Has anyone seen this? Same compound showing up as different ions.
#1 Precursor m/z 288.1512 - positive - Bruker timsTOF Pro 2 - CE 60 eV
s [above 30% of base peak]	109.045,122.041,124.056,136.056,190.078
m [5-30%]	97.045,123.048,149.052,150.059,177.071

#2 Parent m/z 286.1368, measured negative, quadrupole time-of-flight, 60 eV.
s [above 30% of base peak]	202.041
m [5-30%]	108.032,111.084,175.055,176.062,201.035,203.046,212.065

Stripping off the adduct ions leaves 287.1439 from 288.1512 as [M+H]+, 287.1441 from 286.1368 as [M-H]-.
{"formula": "C16H18FN3O", "fragments": "from the [M+H]+ precursor, 190.078 C10H9FN3+; 109.045 C7H6F+; 97.045 C6H6F+", "smiles": "Cn1cnc(-c2ccc(F)cc2)c1NC(=O)C1CCCC1", "name": "N-[4-(4-fluorophenyl)-1-methyl-1H-imidazol-5-yl]cyclopentanecarboxamide"}
